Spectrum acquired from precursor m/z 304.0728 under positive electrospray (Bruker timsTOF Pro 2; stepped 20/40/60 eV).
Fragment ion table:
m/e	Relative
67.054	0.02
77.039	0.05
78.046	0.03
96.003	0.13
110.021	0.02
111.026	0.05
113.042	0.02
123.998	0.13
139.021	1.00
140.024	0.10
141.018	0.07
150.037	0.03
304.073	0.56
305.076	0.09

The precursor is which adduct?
[M+H]+
Elemental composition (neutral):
C12H12F3N3OS
What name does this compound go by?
5-ethyl-N-[1-(2,2,2-trifluoroethyl)-1H-pyrazol-4-yl]thiophene-2-carboxamide
Propose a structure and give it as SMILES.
CCc1ccc(C(=O)Nc2cnn(CC(F)(F)F)c2)s1
